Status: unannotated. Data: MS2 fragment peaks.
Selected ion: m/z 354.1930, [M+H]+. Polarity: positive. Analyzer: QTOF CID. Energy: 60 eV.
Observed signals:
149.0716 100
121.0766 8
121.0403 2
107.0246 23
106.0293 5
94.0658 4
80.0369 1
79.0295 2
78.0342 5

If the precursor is [M+H]+, then M = 354.1930 - 1.0073 = 353.1857 Da.
Accurate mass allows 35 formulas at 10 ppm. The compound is C19H23N5O2 (+1.6 ppm, 11 rings plus double bonds).
Interpretation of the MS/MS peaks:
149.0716 C8H9N2O+, loss of C11H15N3O
121.0766 C7H9N2+, loss of C12H15N3O2
107.0246 C5H3N2O+, loss of C14H21N3O
106.0293 C6H4NO+, loss of C13H20N4O
78.0342 C5H4N+, loss of C14H20N4O2
Which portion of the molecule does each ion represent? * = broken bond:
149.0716 *C(=O)c1cn2c(n1)CCCC2
121.0766 *c1cn2c(n1)CCCC2
106.0293 *C(=O)c1ccncc1
78.0342 *c1ccncc1
Final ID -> O=C(NC1CCN(C(=O)c2ccncc2)CC1)c1cn2c(n1)CCCC2 | C19H23N5O2
